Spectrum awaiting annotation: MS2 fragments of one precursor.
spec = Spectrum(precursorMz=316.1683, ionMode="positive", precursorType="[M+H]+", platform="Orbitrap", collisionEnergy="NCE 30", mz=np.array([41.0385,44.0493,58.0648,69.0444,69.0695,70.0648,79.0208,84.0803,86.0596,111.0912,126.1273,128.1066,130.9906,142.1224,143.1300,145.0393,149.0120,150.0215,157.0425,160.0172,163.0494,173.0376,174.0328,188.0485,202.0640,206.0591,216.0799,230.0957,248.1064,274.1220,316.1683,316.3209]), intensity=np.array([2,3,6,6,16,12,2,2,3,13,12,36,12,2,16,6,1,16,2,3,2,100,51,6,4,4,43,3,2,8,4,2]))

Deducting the [M+H]+ adduct from the precursor gives 316.1683 - 1.0073 = 315.1610 Da.
The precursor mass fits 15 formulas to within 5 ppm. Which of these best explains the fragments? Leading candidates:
C9H26ClN7OS +0.7 ppm, 82%
C14H25N3O3S -2.0 ppm, 97%
C12H19F2N7O -2.8 ppm, 94%
C14H22F5NO -3.6 ppm, 85%
C22H21NO -4.1 ppm, 85%
m/z 130.9906 unexplained by C12H19F2N7O; explained by C14H25N3O3S as C3H3N2O2S+.
Record: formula C14H25N3O3S; mass accuracy -2.0 ppm; RDBE 4; chosen by fragment support.
The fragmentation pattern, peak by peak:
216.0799 C8H14N3O2S+, loss of C6H12O
174.0328 C5H8N3O2S+, loss of C9H18O
173.0376 C6H9N2O2S+, loss of C8H17NO
150.0215 C4H8NO3S+, loss of C10H18N2
143.1300 C8H17NO+, loss of C6H9N2O2S
128.1066 C7H14NO+, loss of C7H12N2O2S
69.0695 C5H9+, loss of C9H17N3O3S
Each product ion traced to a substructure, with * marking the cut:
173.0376 *S(=O)(=O)c1cnn(C(C)C)c1
143.1300 *N1CCCOC(C(C)C)C1
69.0695 *CC(*)C(C)C
Structure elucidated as CC(C)C1CN(S(=O)(=O)c2cnn(C(C)C)c2)CCCO1; its formula is C14H25N3O3S.
